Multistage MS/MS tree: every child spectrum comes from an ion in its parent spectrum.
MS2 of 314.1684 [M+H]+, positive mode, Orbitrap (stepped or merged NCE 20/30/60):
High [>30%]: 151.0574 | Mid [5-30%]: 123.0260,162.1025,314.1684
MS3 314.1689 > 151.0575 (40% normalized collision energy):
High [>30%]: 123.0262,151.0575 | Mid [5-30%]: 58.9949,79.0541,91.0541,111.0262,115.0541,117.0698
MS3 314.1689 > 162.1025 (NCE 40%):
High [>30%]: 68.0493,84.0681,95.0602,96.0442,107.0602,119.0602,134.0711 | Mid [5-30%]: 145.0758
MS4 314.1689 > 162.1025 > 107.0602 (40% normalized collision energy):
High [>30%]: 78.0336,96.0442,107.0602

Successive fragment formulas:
C18H24N3S+ -(C9H13N3)-> C9H11S+
C18H24N3S+ -(C9H12S)-> C9H12N3+ -(C3H5N)-> C6H7N2+
FORMULA	C18H23N3S
NAME	1-(PYRIDIN-2-YL)-4-[(4,5,6,7-TETRAHYDRO-1-BENZOTHIOPHEN-3-YL)METHYL]PIPERAZINE
SMILES	C(c1csc2c1CCCC2)N1CCN(c2ccccn2)CC1
